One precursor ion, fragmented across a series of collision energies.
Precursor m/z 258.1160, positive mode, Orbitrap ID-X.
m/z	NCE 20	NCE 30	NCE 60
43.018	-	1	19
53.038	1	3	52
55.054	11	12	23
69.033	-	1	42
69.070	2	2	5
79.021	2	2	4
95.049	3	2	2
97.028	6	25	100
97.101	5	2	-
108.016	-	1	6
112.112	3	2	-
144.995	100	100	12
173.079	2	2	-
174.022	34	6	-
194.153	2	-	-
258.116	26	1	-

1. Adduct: [M+H]+
2. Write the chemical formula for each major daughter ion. 174.022 C6H8NO3S+; 144.995 C5H5O3S+; 69.033 C4H5O+; 55.054 C4H7+; 53.038 C4H5+
3. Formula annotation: C12H19NO3S
4. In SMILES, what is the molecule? CCC1(CC)CN(S(=O)(=O)c2ccc(C)o2)C1
5. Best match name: 3,3-Diethyl-1-(5-methylfuran-2-yl)sulfonylazetidine
